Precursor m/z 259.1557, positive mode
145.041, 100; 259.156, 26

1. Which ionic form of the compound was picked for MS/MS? [M+H]+
2. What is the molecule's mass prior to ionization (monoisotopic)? 258.1481
3. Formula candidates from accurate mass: C14H18N4O (+1.4 ppm), C14H26S2 (+3.2 ppm), C7H15FN10 (+7.4 ppm); 10 CHNOPSFCl formulas within 10 ppm
4. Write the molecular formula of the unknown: C14H18N4O
5. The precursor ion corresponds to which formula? C14H19N4O+
6. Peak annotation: 145.041 C8H5N2O+
7. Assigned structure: CC1CN(C)CCN1C(=O)c1cccc2cn[nH]c12
8. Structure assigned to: 7-(2,4-dimethylpiperazine-1-carbonyl)-1H-indazole
9. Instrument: Bruker timsTOF Pro 2
10. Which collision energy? 20 eV
11. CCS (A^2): 156.6
